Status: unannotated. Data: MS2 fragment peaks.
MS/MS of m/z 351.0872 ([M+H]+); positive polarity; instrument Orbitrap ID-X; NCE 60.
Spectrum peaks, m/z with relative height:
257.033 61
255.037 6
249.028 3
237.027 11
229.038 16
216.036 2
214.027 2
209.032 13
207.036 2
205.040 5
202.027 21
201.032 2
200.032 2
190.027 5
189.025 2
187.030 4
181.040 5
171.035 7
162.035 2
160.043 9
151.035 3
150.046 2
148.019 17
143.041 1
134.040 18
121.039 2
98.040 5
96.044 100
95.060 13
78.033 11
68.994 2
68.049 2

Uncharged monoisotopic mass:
350.0791
Identify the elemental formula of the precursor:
C16H11F4N4O+
Neutral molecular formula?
C16H10F4N4O
What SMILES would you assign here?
O=C(Nc1ccncc1)c1cnn(-c2ccccc2F)c1C(F)(F)F
